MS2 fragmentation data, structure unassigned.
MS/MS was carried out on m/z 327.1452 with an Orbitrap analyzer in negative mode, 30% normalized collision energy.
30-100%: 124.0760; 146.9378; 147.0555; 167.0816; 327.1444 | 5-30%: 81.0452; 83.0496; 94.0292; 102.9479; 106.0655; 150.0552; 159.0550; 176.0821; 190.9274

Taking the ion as [M-H]-, the neutral mass is 327.1452 + 1.0073 = 328.1525 Da.
Entry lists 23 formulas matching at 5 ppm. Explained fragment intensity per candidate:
C11H21N8O2P -0.1 ppm, 77%
C12H21ClN8O -0.6 ppm, 77%
C17H20N4O3 -3.2 ppm, 77%
Fragment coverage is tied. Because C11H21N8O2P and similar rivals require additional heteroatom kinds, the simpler C17H20N4O3 is chosen (-3.2 ppm; RDBE 10).
Candidate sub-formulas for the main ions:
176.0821 C9H10N3O-, loss of C8H9NO2
167.0816 C8H11N2O2-, loss of C9H8N2O
147.0555 C8H7N2O-, loss of C9H12N2O2
124.0760 C7H10NO-, loss of C10H9N3O2
106.0655 C7H8N-, loss of C10H11N3O3
94.0292 C5H4NO-, loss of C12H15N3O2
83.0496 C5H7O-, loss of C12H12N4O2
Answer: C17H20N4O3, Cc1noc(C)c1CCC(=O)NCc1ccc(-c2ccnn2C)o1
